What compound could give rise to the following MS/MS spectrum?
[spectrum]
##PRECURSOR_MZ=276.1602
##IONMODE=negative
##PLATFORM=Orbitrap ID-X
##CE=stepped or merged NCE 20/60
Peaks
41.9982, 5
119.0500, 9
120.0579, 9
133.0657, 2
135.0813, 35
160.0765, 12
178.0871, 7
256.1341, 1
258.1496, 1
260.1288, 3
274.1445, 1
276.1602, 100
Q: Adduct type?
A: [M-H]-
Q: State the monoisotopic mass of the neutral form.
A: 277.1678
Q: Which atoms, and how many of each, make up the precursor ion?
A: C16H22NO3-
Q: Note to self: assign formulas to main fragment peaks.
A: 178.0871 C10H12NO2-; 160.0765 C10H10NO-; 135.0813 C9H11O-; 120.0579 C8H8O-; 119.0500 C8H7O-
Q: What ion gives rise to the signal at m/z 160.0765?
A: C10H10NO-
Q: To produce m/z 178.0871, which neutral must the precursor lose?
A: C6H10O
Q: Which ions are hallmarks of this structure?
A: 41.9982 = cyanate
Q: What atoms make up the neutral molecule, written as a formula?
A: C16H23NO3
Q: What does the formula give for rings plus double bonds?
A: 6
Q: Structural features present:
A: amide, phenol, alcohol, benzene ring
Q: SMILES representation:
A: C1(O)CCCCC1NC(=O)c1ccc(C(C)C)cc1O
